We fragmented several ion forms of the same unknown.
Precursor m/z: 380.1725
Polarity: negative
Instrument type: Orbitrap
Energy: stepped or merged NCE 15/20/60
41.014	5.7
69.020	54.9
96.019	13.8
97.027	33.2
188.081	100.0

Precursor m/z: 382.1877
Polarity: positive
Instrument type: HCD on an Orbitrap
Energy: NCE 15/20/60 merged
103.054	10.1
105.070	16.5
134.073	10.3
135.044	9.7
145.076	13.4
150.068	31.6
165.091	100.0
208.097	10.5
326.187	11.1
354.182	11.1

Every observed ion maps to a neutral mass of 381.1798 from 380.1725 as [M-H]-, 381.1804 from 382.1877 as [M+H]+.
Question: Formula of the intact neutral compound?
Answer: C20H23N5O3
Question: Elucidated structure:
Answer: COc1ccc(CCNC(=O)C(Cc2ccccc2)n2cnnn2)cc1OC
